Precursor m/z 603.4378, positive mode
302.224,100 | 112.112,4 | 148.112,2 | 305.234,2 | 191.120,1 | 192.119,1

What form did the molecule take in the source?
[2M+H]+
Formula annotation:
C18H27N3O
Which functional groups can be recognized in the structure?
urea; pyridine; pyrrolidine
Molecular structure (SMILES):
CC(C)C(CNC(=O)N1CC2CCCC2C1)c1cccnc1
Putative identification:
N-[3-methyl-2-(pyridin-3-yl)butyl]-octahydrocyclopenta[c]pyrrole-2-carboxamide
MS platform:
Bruker timsTOF Pro 2
CE:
40 eV
Collision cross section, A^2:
250.7
